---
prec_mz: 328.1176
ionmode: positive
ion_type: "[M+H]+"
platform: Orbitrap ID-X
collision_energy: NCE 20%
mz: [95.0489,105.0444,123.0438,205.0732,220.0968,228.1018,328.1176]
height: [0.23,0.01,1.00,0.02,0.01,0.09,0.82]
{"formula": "C18H17NO5", "groups": "carboxylic acid, lactam, methoxy, benzene ring", "smiles": "COc1ccccc1Oc1ccc(N2CC(C(=O)O)CC2=O)cc1"}
